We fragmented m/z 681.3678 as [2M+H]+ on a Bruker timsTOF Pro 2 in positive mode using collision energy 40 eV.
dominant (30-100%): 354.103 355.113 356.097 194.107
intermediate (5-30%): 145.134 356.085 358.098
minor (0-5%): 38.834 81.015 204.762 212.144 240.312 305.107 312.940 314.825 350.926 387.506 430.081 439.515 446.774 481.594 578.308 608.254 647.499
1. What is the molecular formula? C20H24N2O3
2. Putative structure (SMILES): c1ccc(-c2ccccn2)c(C)c1C(=O)N1CC(OC)CC1COC
